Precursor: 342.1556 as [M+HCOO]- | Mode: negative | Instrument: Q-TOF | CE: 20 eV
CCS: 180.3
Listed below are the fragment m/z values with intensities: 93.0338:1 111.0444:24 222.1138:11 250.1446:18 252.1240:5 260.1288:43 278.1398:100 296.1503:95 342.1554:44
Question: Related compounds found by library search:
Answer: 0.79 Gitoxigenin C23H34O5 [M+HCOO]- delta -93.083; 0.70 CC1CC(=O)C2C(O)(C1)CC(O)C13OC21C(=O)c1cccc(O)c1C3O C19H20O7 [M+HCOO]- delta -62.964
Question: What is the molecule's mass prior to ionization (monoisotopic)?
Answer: 297.1576
Question: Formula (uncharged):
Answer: C15H23NO5
Question: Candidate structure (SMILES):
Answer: CC1(C)C(NC(=O)C2=CC(O)C(O)C(O)C2)C2CCOC21
